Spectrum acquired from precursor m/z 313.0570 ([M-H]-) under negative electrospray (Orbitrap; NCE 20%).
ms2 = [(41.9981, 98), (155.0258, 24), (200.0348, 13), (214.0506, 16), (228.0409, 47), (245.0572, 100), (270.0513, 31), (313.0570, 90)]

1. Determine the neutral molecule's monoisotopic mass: 314.0651
2. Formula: C14H10N4O5
3. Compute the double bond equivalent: 12
4. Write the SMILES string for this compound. O=C1CN(N=Cc2ccc(-c3ccc([N+](=O)[O-])cc3)o2)C(=O)N1
5. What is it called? dantrolene
